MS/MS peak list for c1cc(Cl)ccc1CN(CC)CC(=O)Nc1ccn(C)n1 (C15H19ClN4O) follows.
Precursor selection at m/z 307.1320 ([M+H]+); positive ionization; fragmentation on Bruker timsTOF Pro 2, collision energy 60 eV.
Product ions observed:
strong (>30%): 125.0159 [C7H6Cl+]
medium (5-30%): 89.0389 [C7H5+] 90.0464 [C7H6+] 99.0001
weak (<5%): 110.0716 [C5H8N3+]
CCS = 172.5
